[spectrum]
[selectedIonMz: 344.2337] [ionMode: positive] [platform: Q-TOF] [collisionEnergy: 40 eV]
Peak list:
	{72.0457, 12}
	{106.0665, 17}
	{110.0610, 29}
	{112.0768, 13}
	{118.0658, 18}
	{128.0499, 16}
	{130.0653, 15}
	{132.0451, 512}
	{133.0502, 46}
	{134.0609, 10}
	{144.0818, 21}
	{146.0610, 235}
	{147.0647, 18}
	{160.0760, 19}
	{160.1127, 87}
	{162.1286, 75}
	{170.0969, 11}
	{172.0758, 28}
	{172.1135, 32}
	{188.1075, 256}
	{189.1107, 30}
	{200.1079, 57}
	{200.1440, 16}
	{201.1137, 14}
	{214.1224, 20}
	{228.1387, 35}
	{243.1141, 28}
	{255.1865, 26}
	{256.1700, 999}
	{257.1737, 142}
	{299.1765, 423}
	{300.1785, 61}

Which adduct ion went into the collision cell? [M+H]+. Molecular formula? C20H29N3O2. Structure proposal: CN(C)C(=O)N1CCC(C(=O)N2CCCCCc3ccccc32)CC1. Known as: 4-(1,2,3,4,5,6-hexahydro-1-benzazocine-1-carbonyl)-N,N-dimethylpiperidine-1-carboxamide.
